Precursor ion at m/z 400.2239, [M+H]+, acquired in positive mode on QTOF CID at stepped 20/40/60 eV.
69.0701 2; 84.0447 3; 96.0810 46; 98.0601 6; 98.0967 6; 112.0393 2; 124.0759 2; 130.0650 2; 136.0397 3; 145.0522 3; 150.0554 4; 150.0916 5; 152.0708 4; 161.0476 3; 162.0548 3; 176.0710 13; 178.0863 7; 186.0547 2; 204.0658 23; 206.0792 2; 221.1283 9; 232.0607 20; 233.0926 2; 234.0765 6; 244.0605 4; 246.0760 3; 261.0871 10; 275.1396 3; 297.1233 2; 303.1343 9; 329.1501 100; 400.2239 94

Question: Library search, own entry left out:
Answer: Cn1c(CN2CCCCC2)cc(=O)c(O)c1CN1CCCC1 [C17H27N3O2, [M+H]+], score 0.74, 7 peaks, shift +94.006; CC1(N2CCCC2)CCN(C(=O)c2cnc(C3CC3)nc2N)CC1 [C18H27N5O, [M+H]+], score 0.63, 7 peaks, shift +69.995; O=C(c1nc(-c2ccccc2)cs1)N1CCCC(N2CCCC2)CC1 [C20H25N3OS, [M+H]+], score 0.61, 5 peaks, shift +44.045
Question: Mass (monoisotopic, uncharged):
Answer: 399.2158
Question: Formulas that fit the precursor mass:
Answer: C19H30FN3O5 (-0.8 ppm), C23H25N7 (-1.3 ppm), C22H29N3O4 (+2.0 ppm), C20H34FN3S2 (-3.0 ppm); 65 CHNOPSFCl formulas within 10 ppm
Question: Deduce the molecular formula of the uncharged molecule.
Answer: C22H29N3O4
Question: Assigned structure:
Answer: COc1ccc(C(=O)N2CCCC2)cc1NC(=O)C1CC(=O)N(C2CCCC2)C1
